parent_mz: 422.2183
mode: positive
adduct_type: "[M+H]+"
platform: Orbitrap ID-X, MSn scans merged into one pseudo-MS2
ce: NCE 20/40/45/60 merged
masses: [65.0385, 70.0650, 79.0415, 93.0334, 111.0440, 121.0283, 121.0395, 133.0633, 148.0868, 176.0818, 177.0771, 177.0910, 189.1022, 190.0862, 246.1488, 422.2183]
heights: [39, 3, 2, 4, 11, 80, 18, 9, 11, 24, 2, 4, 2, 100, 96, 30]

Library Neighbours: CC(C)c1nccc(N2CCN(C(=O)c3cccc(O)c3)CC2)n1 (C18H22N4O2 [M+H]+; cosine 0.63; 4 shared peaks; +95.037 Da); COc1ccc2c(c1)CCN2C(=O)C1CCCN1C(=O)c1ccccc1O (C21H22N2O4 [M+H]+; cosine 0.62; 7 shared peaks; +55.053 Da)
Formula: C23H27N5O3
Groups: amide; benzene ring; pyridine; piperazine
Name: 2-[4-(4-BUTOXYBENZOYL)PIPERAZIN-1-YL]-4-METHYL-3H,4H-PYRIDO[3,4-B]PYRAZIN-3-ONE
Smiles: O(CCCC)c1ccc(C(=O)N2CCN(c3nc4ccncc4n(C)c3=O)CC2)cc1
